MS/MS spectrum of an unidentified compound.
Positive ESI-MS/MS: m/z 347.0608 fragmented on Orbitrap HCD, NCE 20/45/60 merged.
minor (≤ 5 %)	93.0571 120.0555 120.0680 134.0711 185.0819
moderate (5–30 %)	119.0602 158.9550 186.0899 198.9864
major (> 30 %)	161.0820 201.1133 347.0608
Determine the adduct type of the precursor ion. [M+H]+. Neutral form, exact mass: 346.0542. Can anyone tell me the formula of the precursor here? C14H16BrN6+. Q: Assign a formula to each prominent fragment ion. 201.1133 C11H13N4+; 198.9864 C7H8BrN2+; 186.0899 C10H10N4+; 185.0819 C10H9N4+; 161.0820 C8H9N4+; 158.9550 C4H4BrN2+; 120.0555 C6H6N3+; 119.0602 C7H7N2+. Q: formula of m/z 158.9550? C4H4BrN2+. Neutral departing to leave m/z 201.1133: C3H3BrN2. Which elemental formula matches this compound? C14H15BrN6. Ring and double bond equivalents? 10. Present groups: aniline nitrogen; pyridine; imidazole; pyrazole; aryl bromide. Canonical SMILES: Cn1c(N2CC(Cn3cc(Br)cn3)C2)nc2cccnc21.
